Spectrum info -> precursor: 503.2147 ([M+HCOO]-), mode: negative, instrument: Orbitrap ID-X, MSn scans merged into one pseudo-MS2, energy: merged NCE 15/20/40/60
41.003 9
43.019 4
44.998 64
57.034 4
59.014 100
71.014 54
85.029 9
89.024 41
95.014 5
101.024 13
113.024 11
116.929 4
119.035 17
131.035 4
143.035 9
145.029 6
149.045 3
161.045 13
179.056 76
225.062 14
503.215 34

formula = C22H34O10
fragments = 179.056 C6H11O6-, 59.014 C2H3O2-, 44.998 CHO2-
rdbe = 6
class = Lipids and lipid-like molecules / Prenol lipids
smiles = C=C(C(=O)OC)C1CCC2(C)C(OC3OC(CO)C(O)C(O)C3O)CC(=O)C(C)C2C1O
